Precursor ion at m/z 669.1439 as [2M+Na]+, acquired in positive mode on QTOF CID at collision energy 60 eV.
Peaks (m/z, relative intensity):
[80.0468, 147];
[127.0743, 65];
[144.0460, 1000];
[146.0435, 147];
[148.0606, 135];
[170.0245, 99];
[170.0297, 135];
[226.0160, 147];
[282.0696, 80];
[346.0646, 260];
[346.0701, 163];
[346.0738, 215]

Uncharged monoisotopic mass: 323.0762
Write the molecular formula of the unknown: C14H17N3O2S2
Annotated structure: CC(CS(C)=O)NC(=O)Nc1cc(-c2ccccc2)ns1
